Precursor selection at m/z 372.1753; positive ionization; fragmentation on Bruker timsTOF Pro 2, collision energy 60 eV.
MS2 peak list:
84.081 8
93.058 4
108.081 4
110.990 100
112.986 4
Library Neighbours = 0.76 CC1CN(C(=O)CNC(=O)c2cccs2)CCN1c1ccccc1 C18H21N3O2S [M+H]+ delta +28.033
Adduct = [M+H]+
Neutral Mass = 371.1667
Formula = C20H25N3O2S
Fragments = 110.990 C5H3OS+, 108.081 C7H10N+, 93.058 C6H7N+, 84.081 C5H10N+
Name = N-(1-{4-[methyl(phenyl)amino]piperidin-1-yl}-1-oxopropan-2-yl)thiophene-2-carboxamide
Smiles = CC(NC(=O)c1cccs1)C(=O)N1CCC(N(C)c2ccccc2)CC1
